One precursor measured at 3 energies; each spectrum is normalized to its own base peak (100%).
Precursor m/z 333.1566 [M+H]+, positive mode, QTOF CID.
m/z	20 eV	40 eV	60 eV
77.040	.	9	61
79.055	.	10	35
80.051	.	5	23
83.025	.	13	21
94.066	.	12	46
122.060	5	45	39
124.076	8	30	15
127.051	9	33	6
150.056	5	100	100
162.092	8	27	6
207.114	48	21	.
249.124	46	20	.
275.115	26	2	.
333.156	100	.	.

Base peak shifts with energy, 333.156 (C16H21N4O4+) first, then 150.056 (C8H8NO2+) at the top of the ramp.
Formula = C16H20N4O4
Smiles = o1nc(C(=O)N2CC(C)OC(c3nc(C)no3)C2)c2c1CCCC2
